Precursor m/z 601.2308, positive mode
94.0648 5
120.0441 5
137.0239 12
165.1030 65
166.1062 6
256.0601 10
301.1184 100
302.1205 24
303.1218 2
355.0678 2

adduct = [2M+H]+
neutral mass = 300.1110
formula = C16H16N2O4
rdbe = 10
smiles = CCNC(=O)c1cccc(NC(=O)c2c(O)cccc2O)c1
name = N-[3-(ethylcarbamoyl)phenyl]-2,6-dihydroxybenzamide
instrument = Bruker timsTOF Pro 2
collision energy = stepped 20/40/60 eV
ccs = 232.1
